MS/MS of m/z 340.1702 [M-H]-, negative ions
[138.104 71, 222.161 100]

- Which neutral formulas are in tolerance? C16H27N3O3S (+0.5 ppm), C14H29FNO5P (+2.2 ppm), C16H25ClFN5 (-2.3 ppm), C15H30Cl2FN3 (-7.6 ppm); 38 CHNOPSFCl formulas within 10 ppm
- Formula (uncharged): C16H27N3O3S
- Formula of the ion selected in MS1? C16H26N3O3S-
- Which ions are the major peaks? 222.161 C12H20N3O-; 138.104 C7H12N3-
- Notes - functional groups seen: amide, sulfone, pyrazole
- Proper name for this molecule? N-[3-tert-butyl-1-(1,1-dioxo-1lambda6-thiolan-3-yl)-1H-pyrazol-5-yl]-3-methylbutanamide
- Inferred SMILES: C(C(=O)Nc1cc(C(C)(C)C)nn1C1CCS(=O)(=O)C1)C(C)C
- MS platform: Bruker timsTOF Pro 2
- Collision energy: stepped 20/40/60 eV
- CCS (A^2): 197.5
